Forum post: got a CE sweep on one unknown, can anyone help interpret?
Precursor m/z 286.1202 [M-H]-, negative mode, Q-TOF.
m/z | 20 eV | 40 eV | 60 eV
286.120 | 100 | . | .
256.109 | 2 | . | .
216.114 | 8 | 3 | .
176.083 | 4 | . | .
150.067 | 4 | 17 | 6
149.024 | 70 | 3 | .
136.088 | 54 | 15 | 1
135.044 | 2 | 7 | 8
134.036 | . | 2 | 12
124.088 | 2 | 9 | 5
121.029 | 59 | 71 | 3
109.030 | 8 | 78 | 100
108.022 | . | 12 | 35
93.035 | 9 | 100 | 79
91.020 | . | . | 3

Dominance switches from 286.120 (C15H16N3O3-) to 109.030 (C6H5O2-) across the collision energy range.
- Fragment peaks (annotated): 150.067 C7H8N3O-, 149.024 C8H5O3-, 136.088 C7H10N3-, 134.036 C6H4N3O-, 121.029 C7H5O2-, 109.030 C6H5O2-, 108.022 C4H2N3O-, 93.035 C6H5O-
- What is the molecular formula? C15H17N3O3
- Structure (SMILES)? CC(C)c1cc(NC(=O)C2COc3ccccc3O2)[nH]n1
